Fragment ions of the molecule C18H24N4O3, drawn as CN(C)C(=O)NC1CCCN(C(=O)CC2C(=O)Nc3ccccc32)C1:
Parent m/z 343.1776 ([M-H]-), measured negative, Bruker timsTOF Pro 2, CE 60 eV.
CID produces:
STRONG [above 30% of base peak]: m/z 144.0449 [C9H6NO-], 116.0504 [C8H6N-]
MEDIUM [5-30%]: m/z 128.0498 [C9H6N-]
